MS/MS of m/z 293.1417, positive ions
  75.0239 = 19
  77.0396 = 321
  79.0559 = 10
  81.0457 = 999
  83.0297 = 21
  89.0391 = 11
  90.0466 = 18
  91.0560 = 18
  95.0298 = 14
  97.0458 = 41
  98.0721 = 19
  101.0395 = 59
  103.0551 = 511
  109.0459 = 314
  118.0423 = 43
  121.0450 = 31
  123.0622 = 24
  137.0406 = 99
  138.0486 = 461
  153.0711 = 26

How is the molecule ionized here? [M+H]+
Possible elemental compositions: C16H21ClN2O (+0.6 ppm), C14H17FN4O2 (+3.0 ppm), C11H21ClF4N2 (+5.1 ppm); 23 CHNOPSFCl formulas within 10 ppm
Molecular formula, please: C14H17FN4O2
MS2 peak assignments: 137.0406 C8H6FO+; 121.0450 C8H6F+; 109.0459 C7H6F+; 97.0458 C6H6F+
From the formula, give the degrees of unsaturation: 8
Translate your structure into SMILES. COc1ccc(F)cc1C(C)NC(=O)NCc1cc[nH]n1
Instrument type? Bruker timsTOF Pro 2
Which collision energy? 60 eV
Collision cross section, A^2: 165.4
